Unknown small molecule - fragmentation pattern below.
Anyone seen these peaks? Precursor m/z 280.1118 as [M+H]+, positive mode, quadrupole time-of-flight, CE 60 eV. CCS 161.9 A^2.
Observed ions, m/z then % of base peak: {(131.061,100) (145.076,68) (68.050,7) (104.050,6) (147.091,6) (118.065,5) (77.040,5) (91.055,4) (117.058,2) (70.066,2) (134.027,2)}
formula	C13H17N3O2S
name	5,6-dimethyl-1-(pyrrolidine-1-sulfonyl)-1H-1,3-benzodiazole
smiles	Cc1cc2ncn(S(=O)(=O)N3CCCC3)c2cc1C
